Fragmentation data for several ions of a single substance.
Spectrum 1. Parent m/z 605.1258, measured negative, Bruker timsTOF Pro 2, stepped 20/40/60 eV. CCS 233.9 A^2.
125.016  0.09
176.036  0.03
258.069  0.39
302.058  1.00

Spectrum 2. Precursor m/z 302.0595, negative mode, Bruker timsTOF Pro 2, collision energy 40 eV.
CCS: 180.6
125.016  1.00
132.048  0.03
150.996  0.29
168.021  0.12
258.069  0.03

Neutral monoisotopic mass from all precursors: 303.0665 from 605.1258 as [2M-H]-, 303.0668 from 302.0595 as [M-H]-.
Question: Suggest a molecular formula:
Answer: C16H14ClNO3
Question: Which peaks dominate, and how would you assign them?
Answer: from the [2M-H]- precursor, 302.058 C16H13ClNO3-, 258.069 C15H13ClNO-, 125.016 C7H6Cl-
Question: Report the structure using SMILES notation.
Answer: C(C(=O)Nc1cccc(C(=O)O)c1C)c1ccc(Cl)cc1
Question: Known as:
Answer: 3-[2-(4-chlorophenyl)acetamido]-2-methylbenzoic acid
